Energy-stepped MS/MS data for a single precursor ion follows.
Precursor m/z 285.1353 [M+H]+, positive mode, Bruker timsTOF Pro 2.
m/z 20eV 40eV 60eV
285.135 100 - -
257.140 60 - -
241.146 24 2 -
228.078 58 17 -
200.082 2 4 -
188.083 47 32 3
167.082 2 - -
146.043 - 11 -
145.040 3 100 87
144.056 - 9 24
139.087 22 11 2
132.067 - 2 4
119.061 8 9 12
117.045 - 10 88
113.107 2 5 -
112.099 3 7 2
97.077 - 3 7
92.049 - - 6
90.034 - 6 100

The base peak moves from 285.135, C15H17N4O2+, at the lowest energy to 90.034, C6H4N+, at the highest.
1. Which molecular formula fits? C15H16N4O2
2. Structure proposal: O=C(c1nc2ccccc2[nH]1)N1CCN(C2CC2)C(=O)C1
